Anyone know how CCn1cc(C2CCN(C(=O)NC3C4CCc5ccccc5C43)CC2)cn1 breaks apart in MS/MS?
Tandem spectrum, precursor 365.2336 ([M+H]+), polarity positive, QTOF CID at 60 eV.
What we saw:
strong (>30%): 128.062 109.076
medium (5-30%): 178.098 163.123 149.108 143.086 136.090 135.092 127.054 123.092 121.076 108.081 107.061 93.045 81.045 80.050
Collision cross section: 179.7
